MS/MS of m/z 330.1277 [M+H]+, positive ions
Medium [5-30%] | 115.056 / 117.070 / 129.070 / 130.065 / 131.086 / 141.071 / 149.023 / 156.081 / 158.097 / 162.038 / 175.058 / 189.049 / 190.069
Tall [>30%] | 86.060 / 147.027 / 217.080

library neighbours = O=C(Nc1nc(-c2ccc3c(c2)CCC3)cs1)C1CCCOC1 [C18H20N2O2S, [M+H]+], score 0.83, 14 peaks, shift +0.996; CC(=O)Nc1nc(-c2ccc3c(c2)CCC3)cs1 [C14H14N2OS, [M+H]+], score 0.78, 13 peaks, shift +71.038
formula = C17H19N3O2S
groups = amide, secondary amine, benzene ring, morpholine, thiazole
smiles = O=C(Nc1nc(-c2ccc3c(c2)CCC3)cs1)C1COCCN1
name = N-[4-(2,3-dihydro-1H-inden-5-yl)-1,3-thiazol-2-yl]morpholine-3-carboxamide
instrument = Bruker timsTOF Pro 2
collision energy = 60 eV
ccs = 184.2
